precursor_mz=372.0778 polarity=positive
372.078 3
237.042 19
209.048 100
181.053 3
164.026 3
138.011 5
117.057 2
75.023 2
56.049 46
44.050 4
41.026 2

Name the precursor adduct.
[M+H]+
Molecular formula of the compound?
C15H18ClN3O4S
Determine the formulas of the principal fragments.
237.042 C11H10ClN2O2+, 209.048 C10H10ClN2O+, 56.049 C3H6N+
Which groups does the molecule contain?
amide, sulfone, urea, benzene ring, aryl chloride
What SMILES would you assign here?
O=C(CN1CCN(c2cccc(Cl)c2)C1=O)NC1CCS(=O)(=O)C1
Instrument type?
Orbitrap ID-X, MSn scans merged into one pseudo-MS2
Which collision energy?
merged NCE 20/30/40/60
